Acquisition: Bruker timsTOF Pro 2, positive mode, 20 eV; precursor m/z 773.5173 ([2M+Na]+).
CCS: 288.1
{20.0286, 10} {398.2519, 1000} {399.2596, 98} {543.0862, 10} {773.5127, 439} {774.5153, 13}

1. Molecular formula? C20H33N5O2
2. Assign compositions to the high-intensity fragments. 398.2519 C20H33N5NaO2+
